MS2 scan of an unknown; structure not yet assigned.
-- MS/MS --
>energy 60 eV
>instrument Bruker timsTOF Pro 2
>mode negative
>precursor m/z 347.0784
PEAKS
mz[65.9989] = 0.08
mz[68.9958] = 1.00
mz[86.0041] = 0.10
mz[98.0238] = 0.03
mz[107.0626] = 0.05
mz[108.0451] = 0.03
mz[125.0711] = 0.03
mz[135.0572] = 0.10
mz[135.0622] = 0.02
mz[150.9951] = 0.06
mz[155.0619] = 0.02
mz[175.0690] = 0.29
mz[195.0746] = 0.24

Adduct [M-H]- -> M = 347.0784 + 1.0073 = 348.0857 Da
107 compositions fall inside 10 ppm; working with C15H16ClF3N2O2 (+1.3 ppm; RDBE 7).
So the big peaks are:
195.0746 C7H10F3N2O-, loss of C8H5ClO
175.0690 C7H9F2N2O-, loss of C8H6ClFO
150.9951 C8H4ClO-, loss of C7H11F3N2O
125.0711 C6H9N2O-, loss of C9H6ClF3O
68.9958 CF3-, loss of C14H15ClN2O2
Assign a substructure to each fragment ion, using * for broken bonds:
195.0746 *N1CCCC1C(=O)NCC(F)(F)F
150.9951 *C(=O)Cc1cccc(Cl)c1
125.0711 *CNC(=O)C1CCCN1*
68.9958 *C(F)(F)F
It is 1-[2-(3-chlorophenyl)acetyl]-N-(2,2,2-trifluoroethyl)pyrrolidine-2-carboxamide, C15H16ClF3N2O2; SMILES string O=C(NCC(F)(F)F)C1CCCN1C(=O)Cc1cccc(Cl)c1.
